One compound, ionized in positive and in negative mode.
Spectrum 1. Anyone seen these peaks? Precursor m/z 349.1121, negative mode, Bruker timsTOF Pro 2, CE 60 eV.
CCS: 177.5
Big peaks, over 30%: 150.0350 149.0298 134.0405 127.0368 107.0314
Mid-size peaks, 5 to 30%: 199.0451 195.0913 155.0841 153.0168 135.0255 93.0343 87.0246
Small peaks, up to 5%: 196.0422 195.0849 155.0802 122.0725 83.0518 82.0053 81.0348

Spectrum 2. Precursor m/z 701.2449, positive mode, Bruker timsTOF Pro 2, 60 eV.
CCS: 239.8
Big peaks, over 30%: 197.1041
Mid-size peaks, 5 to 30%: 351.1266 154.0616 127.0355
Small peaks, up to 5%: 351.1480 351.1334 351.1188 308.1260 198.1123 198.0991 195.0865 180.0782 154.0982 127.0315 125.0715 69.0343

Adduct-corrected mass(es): 350.1194 from 349.1121 as [M-H]-, 350.1188 from 701.2449 as [2M+H]+.
1. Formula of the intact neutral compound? C16H16F2N4O3
2. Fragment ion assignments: from the [M-H]- precursor, 153.0168 C8H3F2O-, 135.0255 C8H4FO-, 134.0405 C8H5FN-, 127.0368 C7H5F2-, 87.0246 C7H3-
3. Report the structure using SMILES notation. Nc1nnc(C23COCC2CN(C(=O)Cc2ccc(F)cc2F)C3)o1
